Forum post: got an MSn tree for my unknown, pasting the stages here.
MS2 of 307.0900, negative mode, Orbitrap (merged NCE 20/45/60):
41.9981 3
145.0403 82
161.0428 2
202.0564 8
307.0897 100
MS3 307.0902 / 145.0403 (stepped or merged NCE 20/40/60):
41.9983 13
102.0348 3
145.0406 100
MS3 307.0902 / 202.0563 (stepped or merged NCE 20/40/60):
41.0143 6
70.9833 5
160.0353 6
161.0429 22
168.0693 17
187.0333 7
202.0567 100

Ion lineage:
C18H15N2OS-, minus C7H5O gives C11H10N2S-
adduct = [M-H]-
formula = C18H16N2OS
smiles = Cc1ccc(-c2csc(NC(=O)c3ccccc3)n2)c(C)c1
name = INH1
